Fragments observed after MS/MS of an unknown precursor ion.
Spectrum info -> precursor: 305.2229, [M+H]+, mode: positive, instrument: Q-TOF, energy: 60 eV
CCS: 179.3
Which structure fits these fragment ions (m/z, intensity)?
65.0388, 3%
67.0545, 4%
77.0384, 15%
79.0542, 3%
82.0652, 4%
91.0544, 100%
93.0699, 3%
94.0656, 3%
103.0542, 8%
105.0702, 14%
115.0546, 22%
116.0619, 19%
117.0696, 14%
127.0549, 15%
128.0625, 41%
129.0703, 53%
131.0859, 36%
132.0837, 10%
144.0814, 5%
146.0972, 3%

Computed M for [M+H]+: 305.2229 - 1.0073 = 304.2156
Candidates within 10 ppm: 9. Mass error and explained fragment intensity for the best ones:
C11H28N8S -0.5 ppm, 8%
C18H28N2O2 +1.8 ppm, 93%
C11H25FN8O +6.9 ppm, 22%
Assigned: C18H28N2O2; ppm error +1.8; rings + double bonds 6.
Fragment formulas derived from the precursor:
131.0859 C10H11+, loss of C8H18N2O2
129.0703 C10H9+, loss of C8H20N2O2
128.0625 C10H8+, loss of C8H21N2O2
127.0549 C10H7+, loss of C8H22N2O2
116.0619 C9H8+, loss of C9H21N2O2
115.0546 C9H7+, loss of C9H22N2O2
91.0544 C7H7+, loss of C11H22N2O2; benzyl/tropylium
Annotation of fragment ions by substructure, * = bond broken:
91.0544 *C(*)c1ccccc1
Compound: NCC1CN(CC(O)CC2(O)CCC2)CC1c1ccccc1; Formula: C18H28N2O2
